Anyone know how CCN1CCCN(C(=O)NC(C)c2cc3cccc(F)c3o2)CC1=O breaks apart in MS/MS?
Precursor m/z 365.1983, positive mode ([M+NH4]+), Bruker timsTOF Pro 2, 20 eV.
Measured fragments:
strong (>30%): 163.0567 [C10H8FO+] 143.1191 [C7H15N2O+]
medium (5-30%): 163.0527 136.0211
Collision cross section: 261.7
